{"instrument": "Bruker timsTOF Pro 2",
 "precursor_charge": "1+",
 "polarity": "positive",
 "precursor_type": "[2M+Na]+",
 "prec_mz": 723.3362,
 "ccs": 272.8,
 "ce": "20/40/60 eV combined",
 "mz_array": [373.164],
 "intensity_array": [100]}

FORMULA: C20H22N4O2
PRECURSOR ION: C40H44N8NaO4+
